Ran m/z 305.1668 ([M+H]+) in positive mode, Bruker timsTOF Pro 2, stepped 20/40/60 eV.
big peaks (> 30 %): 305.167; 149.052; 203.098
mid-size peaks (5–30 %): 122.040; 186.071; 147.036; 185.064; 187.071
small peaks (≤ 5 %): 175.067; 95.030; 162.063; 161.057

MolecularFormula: C17H21FN2O2. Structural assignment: N#Cc1cc(F)ccc1N1CCC(OCC2CCOC2)CC1.
